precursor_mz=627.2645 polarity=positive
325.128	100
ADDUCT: [2M+Na]+
FORMULA: C15H18N4O3
INSTRUMENT: Bruker timsTOF Pro 2
COLLISION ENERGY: 40 eV
CCS: 227.4
